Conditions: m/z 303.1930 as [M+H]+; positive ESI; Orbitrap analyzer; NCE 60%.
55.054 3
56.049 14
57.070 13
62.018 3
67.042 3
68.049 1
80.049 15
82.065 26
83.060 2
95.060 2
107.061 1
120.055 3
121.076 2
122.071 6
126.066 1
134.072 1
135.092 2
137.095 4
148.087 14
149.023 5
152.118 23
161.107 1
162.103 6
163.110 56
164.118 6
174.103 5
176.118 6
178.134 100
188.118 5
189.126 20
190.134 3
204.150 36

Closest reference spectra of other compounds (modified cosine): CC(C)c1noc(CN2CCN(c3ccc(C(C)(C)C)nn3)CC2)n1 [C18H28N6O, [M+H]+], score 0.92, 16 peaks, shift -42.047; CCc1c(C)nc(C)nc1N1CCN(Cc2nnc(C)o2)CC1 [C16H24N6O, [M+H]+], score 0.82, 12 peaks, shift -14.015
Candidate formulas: C15H22N6O (+0.7 ppm), C15H30N2S2 (+2.3 ppm), C20H24F2 (+3.7 ppm), C13H27N4O2P (-4.8 ppm); 8 CHNOPSFCl formulas within 5 ppm
MolecularFormula: C15H22N6O
Functional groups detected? tertiary amine, piperazine
Common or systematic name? 3-tert-butyl-6-{4-[(1,2,4-oxadiazol-3-yl)methyl]piperazin-1-yl}pyridazine
Give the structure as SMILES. CC(C)(C)c1ccc(N2CCN(Cc3ncon3)CC2)nn1
